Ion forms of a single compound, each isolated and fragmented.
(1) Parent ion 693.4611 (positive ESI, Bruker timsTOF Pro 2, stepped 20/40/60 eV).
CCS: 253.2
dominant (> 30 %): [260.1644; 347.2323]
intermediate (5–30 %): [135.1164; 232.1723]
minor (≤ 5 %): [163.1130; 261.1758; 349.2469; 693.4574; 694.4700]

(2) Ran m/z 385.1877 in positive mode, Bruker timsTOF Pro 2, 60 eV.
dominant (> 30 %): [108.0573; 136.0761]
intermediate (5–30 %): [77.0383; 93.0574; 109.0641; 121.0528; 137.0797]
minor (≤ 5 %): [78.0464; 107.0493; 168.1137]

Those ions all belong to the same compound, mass 346.2269 from 693.4611 as [2M+H]+; 346.2245 from 385.1877 as [M+K]+.
formula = C20H30N2O3
fragments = from the [2M+H]+ precursor, 347.2323 C20H31N2O3+, 260.1644 C16H22NO2+, 135.1164 C10H15+
smiles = O=C(C1CCCN1C(=O)C12CC3CC(CC(C3)C1)C2)N1CCC(O)C1
